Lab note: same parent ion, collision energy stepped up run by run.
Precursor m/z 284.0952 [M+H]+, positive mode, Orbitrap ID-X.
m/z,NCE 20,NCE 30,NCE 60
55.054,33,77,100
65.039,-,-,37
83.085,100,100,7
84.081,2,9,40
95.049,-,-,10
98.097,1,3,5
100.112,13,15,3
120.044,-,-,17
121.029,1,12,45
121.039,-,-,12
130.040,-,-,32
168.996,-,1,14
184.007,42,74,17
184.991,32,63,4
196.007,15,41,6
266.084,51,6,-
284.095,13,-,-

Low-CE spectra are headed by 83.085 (C6H11+); high-CE spectra are headed by 55.054 (C4H7+).
Q: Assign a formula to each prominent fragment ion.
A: 266.084 C13H16NO3S+, 196.007 C8H6NO3S+, 184.991 C7H5O4S+, 184.007 C7H6NO3S+, 168.996 C7H5O3S+, 121.029 C7H5O2+, 100.112 C6H14N+, 84.081 C5H10N+
Q: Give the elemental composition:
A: C13H17NO4S
Q: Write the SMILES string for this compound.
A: CC1CCCCN1S(=O)(=O)c1ccccc1C(=O)O
